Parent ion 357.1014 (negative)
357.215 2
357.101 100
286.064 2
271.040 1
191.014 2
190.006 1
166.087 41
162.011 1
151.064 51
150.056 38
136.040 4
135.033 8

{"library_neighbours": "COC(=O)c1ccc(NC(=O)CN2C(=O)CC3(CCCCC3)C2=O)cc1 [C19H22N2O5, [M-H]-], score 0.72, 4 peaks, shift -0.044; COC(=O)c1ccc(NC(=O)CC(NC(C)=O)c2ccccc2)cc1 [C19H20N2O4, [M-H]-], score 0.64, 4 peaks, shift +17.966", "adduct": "[M-H]-", "candidate_formulas": "C19H19ClN2O3 (+0.7 ppm), C12H19ClN8OS (-1.2 ppm), C10H20F5N2O4P (+1.7 ppm), C12H16ClFN8O2 (+5.0 ppm), C9H20Cl2F4N6 (+6.7 ppm); 102 CHNOPSFCl formulas within 10 ppm", "formula": "C19H19ClN2O3", "rdbe": "11", "smiles": "COc1cc(OC)cc(N(C)C(=O)Cc2c[nH]c3ccc(Cl)cc23)c1", "name": "2-(5-chloro-1H-indol-3-yl)-N-(3,5-dimethoxyphenyl)-N-methylacetamide", "instrument": "Bruker timsTOF Pro 2", "collision_energy": "20/40/60 eV combined", "ccs": "177.3"}
